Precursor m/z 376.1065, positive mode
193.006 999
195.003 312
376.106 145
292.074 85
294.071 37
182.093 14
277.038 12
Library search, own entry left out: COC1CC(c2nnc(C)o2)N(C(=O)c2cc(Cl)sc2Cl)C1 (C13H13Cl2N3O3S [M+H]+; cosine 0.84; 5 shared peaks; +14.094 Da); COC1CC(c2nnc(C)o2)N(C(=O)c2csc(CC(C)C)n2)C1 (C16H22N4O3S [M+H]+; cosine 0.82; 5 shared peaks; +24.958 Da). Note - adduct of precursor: [M+H]+. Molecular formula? C18H18ClN3O4. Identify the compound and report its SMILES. COC1CC(c2nnc(C)o2)N(C(=O)C2=Cc3cc(Cl)ccc3OC2)C1. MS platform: Bruker timsTOF Pro 2. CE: 20 eV. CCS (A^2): 191.8.
